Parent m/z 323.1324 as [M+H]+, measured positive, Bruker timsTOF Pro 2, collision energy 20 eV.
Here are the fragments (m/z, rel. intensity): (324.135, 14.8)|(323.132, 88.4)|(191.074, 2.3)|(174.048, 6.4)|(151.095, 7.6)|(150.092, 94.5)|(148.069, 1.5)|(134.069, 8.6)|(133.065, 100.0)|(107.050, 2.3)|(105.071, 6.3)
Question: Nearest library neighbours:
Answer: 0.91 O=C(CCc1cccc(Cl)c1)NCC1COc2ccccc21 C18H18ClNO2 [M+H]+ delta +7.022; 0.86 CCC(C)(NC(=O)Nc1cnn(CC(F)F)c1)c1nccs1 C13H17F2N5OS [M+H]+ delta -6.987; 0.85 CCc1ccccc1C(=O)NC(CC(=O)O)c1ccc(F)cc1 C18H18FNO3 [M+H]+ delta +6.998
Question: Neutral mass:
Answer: 322.1241
Question: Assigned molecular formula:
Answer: C15H16F2N4O2
Question: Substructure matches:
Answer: urea; benzene ring; pyrazole
Question: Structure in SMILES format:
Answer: O=C(Nc1cnn(CC(F)F)c1)NC1COc2ccccc2C1
